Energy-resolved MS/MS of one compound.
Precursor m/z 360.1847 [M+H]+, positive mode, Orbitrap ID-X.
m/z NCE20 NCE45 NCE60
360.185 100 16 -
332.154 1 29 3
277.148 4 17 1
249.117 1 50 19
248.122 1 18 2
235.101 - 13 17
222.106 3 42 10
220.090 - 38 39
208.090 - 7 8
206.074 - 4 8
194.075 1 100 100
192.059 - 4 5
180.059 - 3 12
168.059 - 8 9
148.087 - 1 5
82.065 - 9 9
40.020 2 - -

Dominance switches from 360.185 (C18H26N5OS+) to 194.075 (C9H12N3S+) across the collision energy range.
1. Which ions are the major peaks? 332.154 C16H22N5OS+, 277.148 C14H21N4S+, 249.117 C12H17N4S+, 248.122 C13H18N3S+, 235.101 C11H15N4S+, 222.106 C11H16N3S+, 220.090 C11H14N3S+, 194.075 C9H12N3S+
2. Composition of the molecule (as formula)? C18H25N5OS
3. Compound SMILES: CSc1nc(C2CCC2)cc(N2CCN(Cc3cc(C)on3)CC2)n1
4. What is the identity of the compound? 4-cyclobutyl-6-{4-[(5-methyl-1,2-oxazol-3-yl)methyl]piperazin-1-yl}-2-(methylsulfanyl)pyrimidine
